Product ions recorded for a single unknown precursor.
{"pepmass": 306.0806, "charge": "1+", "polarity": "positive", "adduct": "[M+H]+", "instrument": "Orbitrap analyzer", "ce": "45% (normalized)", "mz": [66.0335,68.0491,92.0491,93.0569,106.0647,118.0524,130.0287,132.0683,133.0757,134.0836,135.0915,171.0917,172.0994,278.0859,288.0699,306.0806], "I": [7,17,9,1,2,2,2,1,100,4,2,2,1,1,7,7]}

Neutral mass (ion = [M+H]+): 306.0806 - 1.0073 = 305.0733 Da.
Within 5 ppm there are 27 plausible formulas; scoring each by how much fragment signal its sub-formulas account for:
C15H13ClFN3O +0.7 ppm, 100%
C10H10F3N5O3 -0.8 ppm, 100%
C14H13FN3O2P +1.3 ppm, 100%
C11H14F2N3O3P -2.5 ppm, 100%
Fragment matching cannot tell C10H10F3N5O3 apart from C15H13ClFN3O; the correct formula is C15H13ClFN3O (+0.7 ppm, RDBE 10).
Fragment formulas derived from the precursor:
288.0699 C15H12ClFN3+, loss of water (H2O)
134.0836 C8H10N2+, loss of C7H4ClFNO
133.0757 C8H9N2+, loss of C7H5ClFNO
92.0491 C6H6N+, loss of C9H8ClFN2O
Assigned: N-(2-chloro-4-fluorophenyl)-2-cyclopropyl-6-methylpyrimidine-4-carboxamide / C15H13ClFN3O / Cc1cc(C(=O)Nc2ccc(F)cc2Cl)nc(C2CC2)n1
